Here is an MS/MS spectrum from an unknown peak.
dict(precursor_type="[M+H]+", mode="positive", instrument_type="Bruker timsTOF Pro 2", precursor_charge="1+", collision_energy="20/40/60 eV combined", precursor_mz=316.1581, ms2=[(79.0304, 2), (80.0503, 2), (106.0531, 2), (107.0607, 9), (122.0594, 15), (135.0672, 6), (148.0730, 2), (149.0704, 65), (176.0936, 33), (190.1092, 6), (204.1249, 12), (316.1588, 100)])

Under [M+H]+, neutral M equals 316.1581 - 1.0073 = 315.1508 Da.
formula_candidates=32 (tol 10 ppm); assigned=C16H18FN5O; error=+4.1 ppm; rdbe=10
Fragment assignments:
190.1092 C9H12N5+, loss of C7H7FO
176.0936 C8H10N5+, loss of C8H9FO
We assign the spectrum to N-[2-(2-fluorophenoxy)butyl]-3-methyl-[1,2,4]triazolo[4,3-b]pyridazin-6-amine, formula C16H18FN5O, SMILES c1(OC(CC)CNc2ccc3nnc(C)n3n2)ccccc1F.
Spatial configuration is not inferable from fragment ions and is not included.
